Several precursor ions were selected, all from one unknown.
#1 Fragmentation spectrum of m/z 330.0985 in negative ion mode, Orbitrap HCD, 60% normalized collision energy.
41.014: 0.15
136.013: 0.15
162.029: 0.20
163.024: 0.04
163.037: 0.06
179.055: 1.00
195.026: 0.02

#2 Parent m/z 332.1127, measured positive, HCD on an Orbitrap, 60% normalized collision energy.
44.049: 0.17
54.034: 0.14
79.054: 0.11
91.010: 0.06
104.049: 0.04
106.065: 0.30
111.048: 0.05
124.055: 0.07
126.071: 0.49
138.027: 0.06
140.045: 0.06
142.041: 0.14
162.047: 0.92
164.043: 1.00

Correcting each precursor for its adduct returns 331.1058 from 330.0985 as [M-H]-; 331.1054 from 332.1127 as [M+H]+.
Based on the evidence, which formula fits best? C13H13F4N5O. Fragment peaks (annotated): from the [M-H]- precursor, 179.055 C5H6F3N4-, 163.024 C4H2F3N4-, 162.029 C5H3F3N3-, 136.013 C3HF3N3-, 41.014 CHN2-. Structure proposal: Cc1cccc(NC(=O)NC(C)c2nc(C(F)(F)F)n[nH]2)c1F.
